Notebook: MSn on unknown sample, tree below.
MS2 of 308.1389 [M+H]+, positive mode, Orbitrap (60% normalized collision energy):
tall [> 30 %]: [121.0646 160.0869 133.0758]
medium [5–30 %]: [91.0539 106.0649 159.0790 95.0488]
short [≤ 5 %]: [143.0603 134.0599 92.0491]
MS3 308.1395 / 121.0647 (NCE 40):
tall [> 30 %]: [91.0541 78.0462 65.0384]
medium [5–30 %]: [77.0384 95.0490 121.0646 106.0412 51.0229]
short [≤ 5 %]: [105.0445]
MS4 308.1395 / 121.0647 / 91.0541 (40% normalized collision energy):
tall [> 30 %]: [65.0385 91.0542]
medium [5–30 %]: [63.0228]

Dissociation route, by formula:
C18H18N3O2+, minus C10H9N3O gives C8H9O+, minus CH2O gives C7H7+
Question: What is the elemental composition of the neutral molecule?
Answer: C18H17N3O2
Question: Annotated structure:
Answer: COc1cccc(CC(=O)Nc2ccc(-c3ccn[nH]3)cc2)c1
Question: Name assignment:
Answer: 2-(3-methoxyphenyl)-N-[4-(1H-pyrazol-3-yl)phenyl]acetamide
